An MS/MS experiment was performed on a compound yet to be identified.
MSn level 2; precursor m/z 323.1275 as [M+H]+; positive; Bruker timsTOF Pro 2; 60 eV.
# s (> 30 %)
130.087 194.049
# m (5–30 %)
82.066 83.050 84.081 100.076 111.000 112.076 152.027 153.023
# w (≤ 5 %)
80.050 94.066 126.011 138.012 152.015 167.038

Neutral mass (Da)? 322.1197. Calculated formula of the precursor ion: C15H20ClN4O2+. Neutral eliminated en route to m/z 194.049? C6H11NO2. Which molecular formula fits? C15H19ClN4O2. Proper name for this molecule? (3S,5S)-1-{[5-(4-chlorophenyl)-4-methyl-4H-1,2,4-triazol-3-yl]methyl}-5-(hydroxymethyl)pyrrolidin-3-ol. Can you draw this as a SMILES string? Cn1c(CN2CC(O)CC2CO)nnc1-c1ccc(Cl)cc1.
